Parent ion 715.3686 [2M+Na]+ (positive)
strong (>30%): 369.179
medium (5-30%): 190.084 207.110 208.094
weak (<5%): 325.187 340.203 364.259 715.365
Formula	C19H26N2O4
Rdbe	8
Smiles	Cc1ccc(C(NC(=O)CN2CCCCCCC2=O)C(=O)O)cc1C
Name	2-(3,4-dimethylphenyl)-2-[2-(2-oxoazocan-1-yl)acetamido]acetic acid
Instrument	Bruker timsTOF Pro 2
Collision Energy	stepped 20/40/60 eV
Ccs	274.2
